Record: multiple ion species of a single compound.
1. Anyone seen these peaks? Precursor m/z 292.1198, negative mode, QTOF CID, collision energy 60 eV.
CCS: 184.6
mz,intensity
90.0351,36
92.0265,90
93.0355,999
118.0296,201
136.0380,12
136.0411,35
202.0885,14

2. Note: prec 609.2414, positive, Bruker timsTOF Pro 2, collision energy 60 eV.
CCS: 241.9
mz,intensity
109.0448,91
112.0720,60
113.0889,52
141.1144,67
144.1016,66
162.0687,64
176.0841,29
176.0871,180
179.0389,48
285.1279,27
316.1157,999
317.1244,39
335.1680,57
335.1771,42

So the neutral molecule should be 293.1271 from 292.1198 as [M-H]-; 293.1261 from 609.2414 as [2M+Na]+.
{"formula": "C15H19NO5", "fragments": "from the [2M+Na]+ precursor, 316.1157 C15H19NNaO5+, 162.0687 C10H10O2+, 144.1016 C7H14NO2+, 112.0720 C4H11NNaO+", "smiles": "COC1CCCC1NC(=O)c1ccc(OCC(=O)O)cc1"}
